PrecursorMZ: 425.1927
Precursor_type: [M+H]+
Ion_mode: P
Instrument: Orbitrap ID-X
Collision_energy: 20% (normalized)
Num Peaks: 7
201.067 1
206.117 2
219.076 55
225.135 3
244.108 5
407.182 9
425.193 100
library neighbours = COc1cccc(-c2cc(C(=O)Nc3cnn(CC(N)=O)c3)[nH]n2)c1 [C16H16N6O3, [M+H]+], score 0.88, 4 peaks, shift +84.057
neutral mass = 424.1859
formula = C21H24N6O4
